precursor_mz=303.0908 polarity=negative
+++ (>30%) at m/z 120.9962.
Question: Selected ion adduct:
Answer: [M-H]-
Question: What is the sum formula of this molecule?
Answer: C13H20O6S
Question: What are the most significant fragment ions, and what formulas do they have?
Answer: 120.9962 C3H5O3S-
Question: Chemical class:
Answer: Lipids and lipid-like molecules > Fatty Acyls > Fatty acids and conjugates
Question: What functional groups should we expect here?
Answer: carboxylic acid; lactone; ketone; alcohol; thioether
Question: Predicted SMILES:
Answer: O=C(O)C(O)CSC1CCC(=O)OC(C)CCC(=O)C1
Question: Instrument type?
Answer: Orbitrap ID-X
Question: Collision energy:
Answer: 20% (normalized)
